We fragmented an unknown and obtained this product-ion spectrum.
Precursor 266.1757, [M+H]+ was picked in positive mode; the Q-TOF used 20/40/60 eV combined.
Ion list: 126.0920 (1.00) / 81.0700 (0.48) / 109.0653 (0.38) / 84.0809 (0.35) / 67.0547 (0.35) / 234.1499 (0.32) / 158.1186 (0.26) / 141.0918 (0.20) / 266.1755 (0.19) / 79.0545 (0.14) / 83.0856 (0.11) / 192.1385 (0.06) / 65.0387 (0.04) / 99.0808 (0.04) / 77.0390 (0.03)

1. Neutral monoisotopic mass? 265.1678
2. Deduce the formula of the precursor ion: C15H24NO3+
3. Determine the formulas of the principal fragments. 234.1499 C14H20NO2+, 158.1186 C8H16NO2+, 141.0918 C8H13O2+, 126.0920 C7H12NO+, 109.0653 C7H9O+, 84.0809 C5H10N+, 81.0700 C6H9+, 67.0547 C5H7+
4. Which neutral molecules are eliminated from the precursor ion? CH4O (methanol) to 234.1499
5. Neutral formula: C15H23NO3
6. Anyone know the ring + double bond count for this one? 5
7. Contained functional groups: ester; amide; methoxy
8. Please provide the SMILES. COC(=O)CC1(NC(=O)CC2C=CCC2)CCCC1
9. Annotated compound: methyl 2-{1-[2-(cyclopent-2-en-1-yl)acetamido]cyclopentyl}acetate
